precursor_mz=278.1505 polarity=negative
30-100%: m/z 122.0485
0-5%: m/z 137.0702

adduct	[M-H]-
neutral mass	279.1583
candidate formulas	C12H23F2N3S (-1.1 ppm), C14H21N3O3 (-1.8 ppm), C14H24ClF2N (+4.5 ppm), C11H22FN3O4 (-5.9 ppm), C13H26ClNO3 (-8.4 ppm); 11 CHNOPSFCl formulas within 10 ppm
formula	C14H21N3O3
fragments	137.0702 C7H9N2O-; 122.0485 C6H6N2O-
groups	methoxy; urea; pyridine
smiles	COc1ncc(C)cc1NC(=O)NC1(C)CCOCC1
instrument	Bruker timsTOF Pro 2
collision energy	40 eV
ccs	171.7
